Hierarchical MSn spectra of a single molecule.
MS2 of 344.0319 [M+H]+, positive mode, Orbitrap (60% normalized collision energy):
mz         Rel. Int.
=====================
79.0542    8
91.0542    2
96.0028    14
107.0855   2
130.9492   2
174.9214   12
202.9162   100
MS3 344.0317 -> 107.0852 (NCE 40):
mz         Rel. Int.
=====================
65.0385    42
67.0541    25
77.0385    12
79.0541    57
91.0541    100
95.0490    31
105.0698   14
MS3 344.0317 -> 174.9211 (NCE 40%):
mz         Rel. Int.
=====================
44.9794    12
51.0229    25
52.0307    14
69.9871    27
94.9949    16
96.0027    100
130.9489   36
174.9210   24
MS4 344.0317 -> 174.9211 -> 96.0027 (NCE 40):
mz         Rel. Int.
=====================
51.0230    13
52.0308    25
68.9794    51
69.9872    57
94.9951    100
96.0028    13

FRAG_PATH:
C14H19BrNO2S+ -(C6H8BrNO2S)-> C8H11+
C14H19BrNO2S+ -(C9H15NO2)-> C5H4BrS+ -(Br)-> C5H4S+
Determine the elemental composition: C14H18BrNO2S. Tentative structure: Cc1cc(C(=O)N2CCC3(CO)CCCC23)c(Br)s1. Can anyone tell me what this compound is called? [(3aS,6aR)-1-(2-bromo-5-methylthiophene-3-carbonyl)-octahydrocyclopenta[b]pyrrol-3a-yl]methanol.
